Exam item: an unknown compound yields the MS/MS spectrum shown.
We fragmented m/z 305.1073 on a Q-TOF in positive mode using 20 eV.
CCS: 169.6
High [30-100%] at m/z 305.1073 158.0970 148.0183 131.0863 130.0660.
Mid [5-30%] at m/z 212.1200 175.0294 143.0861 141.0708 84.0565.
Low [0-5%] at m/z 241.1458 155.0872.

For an [M+H]+ ion, the uncharged species has mass 305.1073 - 1.0073 = 304.1000 Da.
Exam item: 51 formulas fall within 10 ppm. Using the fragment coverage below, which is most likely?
C12H10F2N8 +1.2 ppm, 96%
C14H16N4O2S +2.1 ppm, 100%
C9H11F3N8O -2.5 ppm, 96%
The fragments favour C14H16N4O2S (+2.1 ppm; RDBE 9).
Formulas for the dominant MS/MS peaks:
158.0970 C11H12N+, loss of C3H5N3O2S
143.0861 C11H11+, loss of C3H6N4O2S
141.0708 C11H9+, loss of C3H8N4O2S
131.0863 C10H11+, loss of C4H6N4O2S
130.0660 C9H8N+, loss of C5H9N3O2S
84.0565 C3H6N3+, loss of C11H11NO2S
Formula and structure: C14H16N4O2S; Cn1nncc1S(=O)(=O)NC1C2CCc3ccccc3C21
